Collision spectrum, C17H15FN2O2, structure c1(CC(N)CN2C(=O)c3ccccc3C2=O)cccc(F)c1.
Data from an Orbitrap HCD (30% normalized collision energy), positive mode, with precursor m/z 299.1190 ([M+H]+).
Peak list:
160.0392|1.000 "C9H6NO2+", 135.0603|0.431 "C9H8F+", 221.1085|0.349, 148.0392|0.117 "C8H6NO2+", 299.1190|0.071 "C17H16FN2O2+", 282.0925|0.028 "C17H13FNO2+", 109.0447|0.021 "C7H6F+"
